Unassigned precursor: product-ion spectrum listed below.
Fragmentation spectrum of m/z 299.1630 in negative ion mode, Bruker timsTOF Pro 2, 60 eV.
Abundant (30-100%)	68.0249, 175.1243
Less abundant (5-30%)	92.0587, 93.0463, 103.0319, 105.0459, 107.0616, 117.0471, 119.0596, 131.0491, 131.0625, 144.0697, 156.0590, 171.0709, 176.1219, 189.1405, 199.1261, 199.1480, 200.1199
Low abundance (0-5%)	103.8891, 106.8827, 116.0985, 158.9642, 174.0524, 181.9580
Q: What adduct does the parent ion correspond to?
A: [M-H]-
Q: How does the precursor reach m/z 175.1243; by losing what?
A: C4H4N4O
Q: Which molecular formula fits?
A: C15H20N6O
Q: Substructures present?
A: amide; aniline nitrogen; pyridine
Q: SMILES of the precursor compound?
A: O=C(NCc1ccnc(N2CCCCCC2)c1)c1c[nH]nn1
Q: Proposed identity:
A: N-{[2-(azepan-1-yl)pyridin-4-yl]methyl}-1H-1,2,3-triazole-4-carboxamide
